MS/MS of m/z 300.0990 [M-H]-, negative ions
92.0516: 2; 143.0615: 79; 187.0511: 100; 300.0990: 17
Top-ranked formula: C15H15N3O4. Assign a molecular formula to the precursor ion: C15H14N3O4-. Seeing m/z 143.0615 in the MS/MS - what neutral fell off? C6H7NO4. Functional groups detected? carboxylic acid; amide; benzene ring; morpholine; pyrazole. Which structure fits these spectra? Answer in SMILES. O=C(O)C1COCCN1C(=O)c1ccn(-c2ccccc2)n1. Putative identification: 4-(1-phenyl-1H-pyrazole-3-carbonyl)morpholine-3-carboxylic acid. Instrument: Bruker timsTOF Pro 2. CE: 20 eV. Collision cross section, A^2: 183.1.
